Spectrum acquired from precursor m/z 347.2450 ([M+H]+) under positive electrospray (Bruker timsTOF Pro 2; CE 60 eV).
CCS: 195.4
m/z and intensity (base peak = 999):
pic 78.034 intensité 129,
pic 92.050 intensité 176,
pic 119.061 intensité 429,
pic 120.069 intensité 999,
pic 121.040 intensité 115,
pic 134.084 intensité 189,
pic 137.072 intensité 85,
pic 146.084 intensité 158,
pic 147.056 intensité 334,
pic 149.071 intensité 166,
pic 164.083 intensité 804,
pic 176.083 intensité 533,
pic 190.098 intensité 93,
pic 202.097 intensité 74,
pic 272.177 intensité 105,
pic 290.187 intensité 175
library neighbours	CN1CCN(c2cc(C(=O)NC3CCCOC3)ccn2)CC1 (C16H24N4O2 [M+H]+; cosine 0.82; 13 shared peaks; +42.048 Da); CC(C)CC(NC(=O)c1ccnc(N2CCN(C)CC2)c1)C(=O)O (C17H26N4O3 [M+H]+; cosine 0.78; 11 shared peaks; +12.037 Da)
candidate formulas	C19H30N4O2 (+2.4 ppm), C9H28F2N10O2 (+3.6 ppm), C16H34N4O2S (-7.3 ppm); 16 CHNOPSFCl formulas within 10 ppm
formula	C19H30N4O2
precursor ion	C19H31N4O2+
fragments	176.083 C9H10N3O+; 164.083 C8H10N3O+; 147.056 C8H7N2O+; 120.069 C7H8N2+; 119.061 C7H7N2+
smiles	CN1CCN(c2cc(C(=O)NCCC3CCCCC3O)ccn2)CC1
